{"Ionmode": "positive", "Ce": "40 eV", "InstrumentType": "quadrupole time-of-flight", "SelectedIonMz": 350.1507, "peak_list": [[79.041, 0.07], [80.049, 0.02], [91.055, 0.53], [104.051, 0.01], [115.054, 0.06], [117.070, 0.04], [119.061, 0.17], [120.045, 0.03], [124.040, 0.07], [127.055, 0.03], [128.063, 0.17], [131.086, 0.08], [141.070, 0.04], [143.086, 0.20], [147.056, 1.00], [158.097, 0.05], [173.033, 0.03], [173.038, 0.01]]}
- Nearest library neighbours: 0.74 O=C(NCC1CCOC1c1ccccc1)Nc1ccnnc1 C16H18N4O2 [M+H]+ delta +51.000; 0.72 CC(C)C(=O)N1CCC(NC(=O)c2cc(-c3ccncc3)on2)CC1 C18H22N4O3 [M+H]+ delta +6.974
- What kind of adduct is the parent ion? [M+H]+
- Possible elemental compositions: C20H19N3O3 (+2.2 ppm), C18H24NO4P (-2.5 ppm), C10H17F6N7 (-4.4 ppm), C13H24N3O6P (+9.0 ppm), C11H26F2N3O3PS (+9.6 ppm); 64 CHNOPSFCl formulas within 10 ppm
- Best-fit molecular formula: C20H19N3O3
- Formula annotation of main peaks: 147.056 C8H7N2O+, 143.086 C11H11+, 128.063 C10H8+, 119.061 C7H7N2+, 91.055 C7H7+
- Which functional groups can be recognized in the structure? amide, alcohol, benzene ring, pyridine, pyrrolidine
- What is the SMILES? O=C(c1cc(-c2ccncc2)on1)N1CCC(CO)(c2ccccc2)C1
